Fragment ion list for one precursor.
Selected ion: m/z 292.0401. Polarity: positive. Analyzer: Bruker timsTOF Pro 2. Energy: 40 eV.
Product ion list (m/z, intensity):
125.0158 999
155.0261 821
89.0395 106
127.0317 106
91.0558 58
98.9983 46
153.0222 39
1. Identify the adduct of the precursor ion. [M+H]+
2. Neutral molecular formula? C11H14ClNO4S
3. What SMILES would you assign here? COc1ccc(Cl)cc1CS(=O)(=O)C(C)C(N)=O
4. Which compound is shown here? 2-[(5-chloro-2-methoxyphenyl)methanesulfonyl]propanamide
